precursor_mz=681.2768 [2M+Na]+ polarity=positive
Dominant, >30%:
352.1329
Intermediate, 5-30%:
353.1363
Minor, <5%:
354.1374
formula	C19H20FNO3
instrument	Bruker timsTOF Pro 2
collision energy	40 eV
ccs	255.2
